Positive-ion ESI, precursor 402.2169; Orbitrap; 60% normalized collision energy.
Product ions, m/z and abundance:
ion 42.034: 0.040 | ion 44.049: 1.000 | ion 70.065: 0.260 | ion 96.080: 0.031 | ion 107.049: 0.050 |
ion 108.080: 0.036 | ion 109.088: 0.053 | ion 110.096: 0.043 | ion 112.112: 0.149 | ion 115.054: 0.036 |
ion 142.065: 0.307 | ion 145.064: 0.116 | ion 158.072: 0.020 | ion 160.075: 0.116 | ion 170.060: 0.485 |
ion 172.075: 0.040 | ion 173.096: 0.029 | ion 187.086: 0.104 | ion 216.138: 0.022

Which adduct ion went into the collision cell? [M+H]+. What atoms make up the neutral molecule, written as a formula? C25H27N3O2. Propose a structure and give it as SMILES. Cc1nc2ccccc2cc1C(=O)NC1CC2(CCN(C)CC2)Oc2ccccc21.
